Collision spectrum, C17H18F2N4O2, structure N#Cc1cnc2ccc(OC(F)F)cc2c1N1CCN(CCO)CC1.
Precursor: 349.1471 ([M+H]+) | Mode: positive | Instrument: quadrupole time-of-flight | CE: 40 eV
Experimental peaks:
+++ (>30%)	302.0983 262.0799 [C13H10F2N3O+] 252.1026 212.0837 195.0798 194.0744 274.0783 [C14H10F2N3O+]
++ (5-30%)	211.0894 248.0670 349.1474 [C17H19F2N4O2+] 208.0878 276.0946 [C14H12F2N3O+] 332.1235 [C17H16F2N3O2+] 209.0863 224.0825 235.0684 [C12H9F2N2O+] 207.0807 261.0835 [C14H11F2N2O+] 250.1220 249.0791
CCS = 181.7
